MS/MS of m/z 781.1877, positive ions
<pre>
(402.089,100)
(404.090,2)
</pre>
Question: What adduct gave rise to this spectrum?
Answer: [2M+Na]+
Question: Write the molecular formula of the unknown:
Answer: C20H17N3O3S
Question: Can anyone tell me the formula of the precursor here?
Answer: C40H34N6NaO6S2+
Question: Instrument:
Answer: Bruker timsTOF Pro 2
Question: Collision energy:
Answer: 40 eV
Question: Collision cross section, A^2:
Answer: 284.0
